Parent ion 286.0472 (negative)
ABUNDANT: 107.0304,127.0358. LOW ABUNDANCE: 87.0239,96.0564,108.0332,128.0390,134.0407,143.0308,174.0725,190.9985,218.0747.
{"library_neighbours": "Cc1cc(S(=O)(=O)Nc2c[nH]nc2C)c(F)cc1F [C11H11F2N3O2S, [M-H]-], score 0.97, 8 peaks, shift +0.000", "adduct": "[M-H]-", "candidate_formulas": "C11H11F2N3O2S (+1.6 ppm), C14H13N3S2 (-2.1 ppm), C7H15Cl2N5O3 (-2.5 ppm), C14H10FN3OS (+5.6 ppm), C11H8F3N3O3 (+9.4 ppm); 40 CHNOPSFCl formulas within 10 ppm", "formula": "C11H11F2N3O2S", "fragments": "127.0358 C7H5F2-, 107.0304 C7H4F-", "name": "2,5-difluoro-4-methyl-N-(3-methyl-1H-pyrazol-4-yl)benzene-1-sulfonamide", "smiles": "Cc1cc(F)c(S(=O)(=O)Nc2c[nH]nc2C)cc1F", "instrument": "Bruker timsTOF Pro 2", "collision_energy": "40 eV", "ccs": "159.2"}
